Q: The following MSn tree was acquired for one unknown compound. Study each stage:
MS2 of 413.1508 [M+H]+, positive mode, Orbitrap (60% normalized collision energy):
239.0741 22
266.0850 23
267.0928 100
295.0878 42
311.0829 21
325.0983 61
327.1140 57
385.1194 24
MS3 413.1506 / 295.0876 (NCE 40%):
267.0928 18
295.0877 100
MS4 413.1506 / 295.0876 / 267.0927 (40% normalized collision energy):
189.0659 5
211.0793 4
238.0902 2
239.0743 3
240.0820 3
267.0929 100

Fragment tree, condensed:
C22H22FN2O5+, minus C5H10O3 gives C17H12FN2O2+, minus CO gives C16H12FN2O+
- Elemental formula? C22H21FN2O5
- Structure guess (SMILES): CCOC(=O)COc1cc(-c2ccc(F)cc2)nc2ccc(NC(=O)COC)cc12
- So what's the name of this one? ETHYL 2-{[2-(4-FLUOROPHENYL)-6-(2-METHOXYACETAMIDO)QUINOLIN-4-YL]OXY}ACETATE
